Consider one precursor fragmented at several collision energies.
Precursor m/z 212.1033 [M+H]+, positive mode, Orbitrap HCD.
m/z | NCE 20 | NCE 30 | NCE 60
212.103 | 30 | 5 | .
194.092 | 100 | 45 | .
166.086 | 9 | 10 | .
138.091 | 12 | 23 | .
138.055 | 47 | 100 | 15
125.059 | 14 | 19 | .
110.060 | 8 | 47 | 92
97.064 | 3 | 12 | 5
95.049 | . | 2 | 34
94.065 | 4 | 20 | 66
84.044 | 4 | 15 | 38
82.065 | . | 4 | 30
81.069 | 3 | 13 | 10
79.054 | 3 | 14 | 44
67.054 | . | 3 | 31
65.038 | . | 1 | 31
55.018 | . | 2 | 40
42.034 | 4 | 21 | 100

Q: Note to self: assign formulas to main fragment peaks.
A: 194.092 C9H12N3O2+, 97.064 C6H9O+, 95.049 C6H7O+, 79.054 C6H7+, 67.054 C5H7+, 65.038 C5H5+, 55.018 C3H3O+
Q: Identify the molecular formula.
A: C9H13N3O3
Q: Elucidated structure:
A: Cn1cc(C2OCCCC2C(=O)O)nn1
